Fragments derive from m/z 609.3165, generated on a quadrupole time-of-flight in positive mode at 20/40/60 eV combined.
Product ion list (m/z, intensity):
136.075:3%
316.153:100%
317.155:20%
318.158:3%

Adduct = [2M+Na]+
Formula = C16H23NO4
Fragments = 316.153 C16H23NNaO4+
Smiles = COC(=O)C(NC(=O)COc1c(C)cccc1C)C(C)C
